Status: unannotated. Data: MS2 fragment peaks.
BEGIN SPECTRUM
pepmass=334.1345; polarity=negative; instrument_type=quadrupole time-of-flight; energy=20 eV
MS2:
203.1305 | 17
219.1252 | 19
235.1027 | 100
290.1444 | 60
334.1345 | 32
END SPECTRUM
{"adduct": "[M-H]-", "formula": "C15H21N5O2S", "smiles": "CCCCc1c(C)nc2nc(SCC3CNC(=O)O3)nn2c1C"}
